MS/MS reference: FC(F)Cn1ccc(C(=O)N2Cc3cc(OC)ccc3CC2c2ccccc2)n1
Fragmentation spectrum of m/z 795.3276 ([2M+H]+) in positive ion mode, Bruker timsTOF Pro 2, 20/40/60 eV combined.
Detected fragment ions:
Ion m/z    Abundance  ion
398.1678   100        C22H22F2N3O2+
223.1123   91
176.0633   3          C6H8F2N3O+
159.0367   7          C6H5F2N2O+
145.0647   2          C10H9O+
115.0552   3
